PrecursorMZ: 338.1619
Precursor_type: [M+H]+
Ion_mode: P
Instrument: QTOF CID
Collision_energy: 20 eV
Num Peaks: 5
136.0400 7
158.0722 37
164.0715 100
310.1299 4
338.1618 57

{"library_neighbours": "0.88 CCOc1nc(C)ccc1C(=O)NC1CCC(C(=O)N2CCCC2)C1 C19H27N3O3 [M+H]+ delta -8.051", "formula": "C18H19N5O2", "precursor_ion": "C18H20N5O2+", "fragments": "310.1299 C16H16N5O2+, 164.0715 C9H10NO2+, 158.0722 C9H8N3+, 136.0400 C7H6NO2+", "groups": "amide, pyridine, pyrazole", "smiles": "CCOc1nc(C)ccc1C(=O)NCc1cccnc1-n1cccn1"}
